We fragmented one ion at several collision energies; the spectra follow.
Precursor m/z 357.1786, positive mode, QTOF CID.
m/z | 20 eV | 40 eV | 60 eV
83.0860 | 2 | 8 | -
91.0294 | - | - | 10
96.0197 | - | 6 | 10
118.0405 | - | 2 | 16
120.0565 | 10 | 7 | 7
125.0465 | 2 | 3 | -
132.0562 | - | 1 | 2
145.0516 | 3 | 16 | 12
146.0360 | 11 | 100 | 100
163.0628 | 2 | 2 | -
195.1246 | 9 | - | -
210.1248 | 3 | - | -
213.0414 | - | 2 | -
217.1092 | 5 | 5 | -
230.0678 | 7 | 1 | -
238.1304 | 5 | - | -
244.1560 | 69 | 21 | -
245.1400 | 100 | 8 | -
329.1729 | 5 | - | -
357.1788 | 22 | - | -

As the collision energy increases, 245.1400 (C13H17N4O+) gives way to 146.0360 (C7H4N3O+) as the dominant ion.
ADDUCT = [M+H]+
FORMULA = C16H20N8O2
SMILES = CC(C)C(CCNC(=O)c1c[nH]nn1)NC(=O)c1cnc2cccnn12
